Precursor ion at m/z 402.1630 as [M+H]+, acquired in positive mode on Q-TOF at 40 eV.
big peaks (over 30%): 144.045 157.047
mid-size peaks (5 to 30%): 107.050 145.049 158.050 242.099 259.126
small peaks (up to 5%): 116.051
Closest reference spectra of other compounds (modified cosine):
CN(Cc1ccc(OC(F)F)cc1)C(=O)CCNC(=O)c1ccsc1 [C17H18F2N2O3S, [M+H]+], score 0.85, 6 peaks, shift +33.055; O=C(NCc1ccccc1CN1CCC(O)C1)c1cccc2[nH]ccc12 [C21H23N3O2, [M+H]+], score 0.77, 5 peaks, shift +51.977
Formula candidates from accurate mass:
C21H21F2N3O3 (+1.6 ppm), C25H24NO2P (+3.1 ppm), C13H25F2N5O5S (+3.2 ppm), C19H20F5N3O (+7.7 ppm); 116 CHNOPSFCl formulas within 10 ppm
Identify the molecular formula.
C21H21F2N3O3
2D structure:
C(=O)(CCNC(=O)c1c[nH]c2ccccc12)N(C)Cc1ccc(OC(F)F)cc1
